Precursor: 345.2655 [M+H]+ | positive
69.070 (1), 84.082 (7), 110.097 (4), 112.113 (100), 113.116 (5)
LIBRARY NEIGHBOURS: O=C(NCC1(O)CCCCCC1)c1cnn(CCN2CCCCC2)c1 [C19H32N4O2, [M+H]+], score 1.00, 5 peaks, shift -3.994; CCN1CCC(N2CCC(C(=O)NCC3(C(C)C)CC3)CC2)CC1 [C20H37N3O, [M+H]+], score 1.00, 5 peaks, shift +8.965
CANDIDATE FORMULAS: C20H32N4O (+1.8 ppm), C13H29FN10 (+6.3 ppm), C20H37FOS (+9.6 ppm); 11 CHNOPSFCl formulas within 10 ppm
FORMULA: C20H32N4O
PRECURSOR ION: C20H33N4O+
FRAGMENTS: 112.113 C7H14N+; 110.097 C7H12N+; 84.082 C5H10N+
NAME: 2-{1-[2-(piperidin-1-yl)ethyl]-1H-pyrazole-4-carbonyl}-2-azaspiro[4.5]decane
SMILES: O=C(c1cnn(CCN2CCCCC2)c1)N1CCC2(CCCCC2)C1
INSTRUMENT: Bruker timsTOF Pro 2
COLLISION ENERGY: 60 eV
CCS: 197.1
